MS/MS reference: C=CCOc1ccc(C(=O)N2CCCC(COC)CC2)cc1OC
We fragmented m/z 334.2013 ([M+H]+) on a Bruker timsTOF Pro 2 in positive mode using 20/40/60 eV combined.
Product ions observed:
strong (>30%): 191.071
medium (5-30%): 103.055 121.029 122.037 135.081 149.024 151.039 334.202
CCS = 185.4
